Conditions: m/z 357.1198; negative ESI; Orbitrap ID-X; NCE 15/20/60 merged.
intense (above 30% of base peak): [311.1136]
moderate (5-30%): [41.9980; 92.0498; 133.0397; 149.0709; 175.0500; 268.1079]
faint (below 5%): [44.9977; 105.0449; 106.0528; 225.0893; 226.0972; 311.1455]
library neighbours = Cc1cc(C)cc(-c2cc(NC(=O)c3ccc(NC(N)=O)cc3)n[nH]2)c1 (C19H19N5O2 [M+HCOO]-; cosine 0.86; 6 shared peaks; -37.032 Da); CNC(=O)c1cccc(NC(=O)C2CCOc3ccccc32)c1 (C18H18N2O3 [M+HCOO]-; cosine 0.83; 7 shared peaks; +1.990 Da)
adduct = [M+HCOO]-
neutral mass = 312.1222
candidate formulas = C16H24O2S2 (-0.6 ppm), C16H16N4O3 (-2.1 ppm), C13H22F2O4S (+2.9 ppm), C13H25FO3S2 (-4.2 ppm); 22 CHNOPSFCl formulas within 5 ppm
formula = C16H16N4O3
precursor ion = C17H17N4O5-
neutral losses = CH2O2 (formic acid from the adduct) to 311.1136
smiles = CC(=O)Nc1ccc(NC(=O)c2ccc(NC(N)=O)cc2)cc1
